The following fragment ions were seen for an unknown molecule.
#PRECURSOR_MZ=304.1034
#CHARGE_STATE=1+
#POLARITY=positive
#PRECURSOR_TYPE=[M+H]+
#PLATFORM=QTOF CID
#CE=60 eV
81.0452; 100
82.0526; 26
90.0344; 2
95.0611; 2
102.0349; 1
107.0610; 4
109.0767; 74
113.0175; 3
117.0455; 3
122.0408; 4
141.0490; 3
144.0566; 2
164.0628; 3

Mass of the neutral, [M+H]+ basis: 304.1034 - 1.0073 = 303.0961 Da
formula_candidates=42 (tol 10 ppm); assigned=C14H14FN5S; error=+2.4 ppm; rdbe=10
Explained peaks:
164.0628 C8H7FN3+, loss of C6H8N2S
141.0490 C6H9N2S+, loss of C8H6FN3
113.0175 C4H5N2S+, loss of C10H10FN3
109.0767 C6H9N2+, loss of C8H6FN3S
107.0610 C6H7N2+, loss of C8H8FN3S
82.0526 C4H6N2+, loss of C10H9FN3S
81.0452 C4H5N2+, loss of C10H10FN3S
Fragmentation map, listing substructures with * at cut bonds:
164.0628 *c1nnc(-c2ccccc2F)[nH]1
141.0490 *SCc1nccn1CC
113.0175 *SCc1nccn1*
109.0767 *Cc1nccn1CC
Result: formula C14H14FN5S, SMILES CCn1ccnc1CSc1nnc(-c2ccccc2F)[nH]1
